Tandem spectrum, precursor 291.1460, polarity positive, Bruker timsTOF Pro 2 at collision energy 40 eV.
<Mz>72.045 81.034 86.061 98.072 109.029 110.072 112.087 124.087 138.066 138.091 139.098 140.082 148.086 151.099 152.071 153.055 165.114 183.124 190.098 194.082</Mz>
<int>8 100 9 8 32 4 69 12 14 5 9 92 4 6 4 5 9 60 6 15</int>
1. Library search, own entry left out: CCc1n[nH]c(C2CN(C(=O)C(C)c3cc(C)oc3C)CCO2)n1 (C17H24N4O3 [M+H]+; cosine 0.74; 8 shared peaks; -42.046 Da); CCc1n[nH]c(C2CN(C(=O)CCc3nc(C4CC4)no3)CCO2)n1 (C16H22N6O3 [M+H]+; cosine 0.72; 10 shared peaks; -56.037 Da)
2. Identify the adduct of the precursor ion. [M+H]+
3. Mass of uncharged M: 290.1379
4. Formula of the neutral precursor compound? C14H18N4O3
5. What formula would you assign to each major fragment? 183.124 C8H15N4O+, 140.082 C6H10N3O+, 112.087 C5H10N3+, 109.029 C6H5O2+, 81.034 C5H5O+
6. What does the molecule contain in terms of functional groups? amide; morpholine; furan
7. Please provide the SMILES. CCc1n[nH]c(C2CN(C(=O)Cc3ccoc3)CCO2)n1
